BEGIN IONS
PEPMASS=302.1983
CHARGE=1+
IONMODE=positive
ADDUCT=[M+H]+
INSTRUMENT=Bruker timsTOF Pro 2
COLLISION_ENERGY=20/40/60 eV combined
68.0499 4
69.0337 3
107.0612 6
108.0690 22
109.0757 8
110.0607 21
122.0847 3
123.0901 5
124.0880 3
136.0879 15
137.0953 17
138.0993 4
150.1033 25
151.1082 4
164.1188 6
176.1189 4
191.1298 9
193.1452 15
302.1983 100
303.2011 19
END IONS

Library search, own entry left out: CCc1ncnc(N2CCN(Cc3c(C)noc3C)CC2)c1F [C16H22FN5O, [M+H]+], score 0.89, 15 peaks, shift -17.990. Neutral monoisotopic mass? 301.1903. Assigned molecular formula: C16H23N5O. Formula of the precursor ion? C16H24N5O+. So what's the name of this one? 4-{4-[(3,5-dimethyl-1,2-oxazol-4-yl)methyl]piperazin-1-yl}-2,6-dimethylpyrimidine. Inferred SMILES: Cc1cc(N2CCN(Cc3c(C)noc3C)CC2)nc(C)n1.
